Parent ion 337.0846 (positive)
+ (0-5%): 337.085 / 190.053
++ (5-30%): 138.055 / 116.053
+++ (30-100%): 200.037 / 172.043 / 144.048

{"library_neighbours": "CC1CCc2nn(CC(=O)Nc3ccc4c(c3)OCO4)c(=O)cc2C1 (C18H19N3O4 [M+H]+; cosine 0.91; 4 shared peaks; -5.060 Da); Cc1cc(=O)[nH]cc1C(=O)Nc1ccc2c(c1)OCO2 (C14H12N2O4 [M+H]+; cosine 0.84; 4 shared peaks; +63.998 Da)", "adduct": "[M+H]+", "neutral_mass": "336.0780", "formula": "C15H16N2O5S", "fragments": "200.037 C8H10NO3S+, 172.043 C7H10NO2S+, 144.048 C6H10NOS+, 138.055 C7H8NO2+, 116.053 C5H10NS+", "smiles": "CC1SC(C)C(=O)N(CC(=O)Nc2ccc3c(c2)OCO3)C1=O", "instrument": "Orbitrap ID-X", "collision_energy": "NCE 20"}
